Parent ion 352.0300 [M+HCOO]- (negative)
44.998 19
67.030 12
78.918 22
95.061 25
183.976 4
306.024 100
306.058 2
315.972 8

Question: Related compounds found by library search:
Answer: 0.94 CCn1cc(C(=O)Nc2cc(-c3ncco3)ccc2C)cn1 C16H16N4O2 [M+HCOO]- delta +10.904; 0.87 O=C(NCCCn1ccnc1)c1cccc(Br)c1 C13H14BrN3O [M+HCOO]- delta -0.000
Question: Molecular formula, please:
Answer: C13H14BrN3O
Question: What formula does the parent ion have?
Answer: C14H15BrN3O3-
Question: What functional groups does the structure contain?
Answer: amide; benzene ring; pyrazole; aryl bromide
Question: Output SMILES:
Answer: C(C)n1cc(C(=O)Nc2ccc(Br)c(C)c2)cn1
Question: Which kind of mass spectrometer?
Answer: Orbitrap ID-X
Question: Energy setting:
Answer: merged NCE 15/20/60
